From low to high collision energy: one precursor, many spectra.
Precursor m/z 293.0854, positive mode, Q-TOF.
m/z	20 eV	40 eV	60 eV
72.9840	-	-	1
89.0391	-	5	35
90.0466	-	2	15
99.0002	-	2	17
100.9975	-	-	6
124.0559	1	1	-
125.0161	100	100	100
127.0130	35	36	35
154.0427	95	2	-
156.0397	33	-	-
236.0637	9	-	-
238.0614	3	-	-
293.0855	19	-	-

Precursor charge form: [M+H]+. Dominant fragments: 90.0466 C7H6+, 89.0391 C7H5+. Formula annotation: C15H14ClFN2O. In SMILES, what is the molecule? c1cc(NC(=O)CNCc2ccccc2Cl)ccc1F. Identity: 2-{[(2-chlorophenyl)methyl]amino}-N-(4-fluorophenyl)acetamide.
